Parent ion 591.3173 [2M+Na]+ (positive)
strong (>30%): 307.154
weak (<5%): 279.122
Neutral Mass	284.1637
Formula	C16H20N4O
Fragments	307.154 C16H20N4NaO+
Smiles	Cc1ccccc1C1(C(=O)NC(C)c2nc[nH]n2)CCC1
Instrument	Bruker timsTOF Pro 2
Collision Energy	20/40/60 eV combined
Ccs	241.3
